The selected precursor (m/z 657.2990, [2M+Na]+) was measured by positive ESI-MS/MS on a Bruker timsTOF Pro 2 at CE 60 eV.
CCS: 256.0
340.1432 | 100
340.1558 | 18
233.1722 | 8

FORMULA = C17H20FN3O2
FRAGMENTS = 340.1432 C17H20FN3NaO2+
